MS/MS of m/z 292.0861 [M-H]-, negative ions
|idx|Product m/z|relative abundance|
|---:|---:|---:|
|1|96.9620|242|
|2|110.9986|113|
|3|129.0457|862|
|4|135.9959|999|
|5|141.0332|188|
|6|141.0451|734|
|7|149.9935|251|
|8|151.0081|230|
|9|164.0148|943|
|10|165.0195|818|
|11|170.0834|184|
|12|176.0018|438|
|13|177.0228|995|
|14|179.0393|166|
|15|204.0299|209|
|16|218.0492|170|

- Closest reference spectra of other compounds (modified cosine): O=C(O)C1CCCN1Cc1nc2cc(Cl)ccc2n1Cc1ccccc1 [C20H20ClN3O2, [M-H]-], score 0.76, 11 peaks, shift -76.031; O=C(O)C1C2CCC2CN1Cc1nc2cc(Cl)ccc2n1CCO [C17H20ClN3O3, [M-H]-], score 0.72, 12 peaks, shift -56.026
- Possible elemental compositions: C14H16ClN3O2 (+0.9 ppm), C9H19ClF3N3S (-2.2 ppm), C7H18F3N5S2 (-7.5 ppm); 38 CHNOPSFCl formulas within 10 ppm
- Neutral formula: C14H16ClN3O2
- What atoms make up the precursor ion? C14H15ClN3O2-
- What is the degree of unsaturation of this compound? 8
- Write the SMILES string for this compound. Cn1c(CN2CCCC2C(=O)O)nc2cc(Cl)ccc21
- Compound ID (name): 1-[(5-chloro-1-methyl-1H-1,3-benzodiazol-2-yl)methyl]pyrrolidine-2-carboxylic acid
- Which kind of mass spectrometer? Bruker timsTOF Pro 2
- Collision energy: 60 eV
- Collision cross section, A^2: 250.8
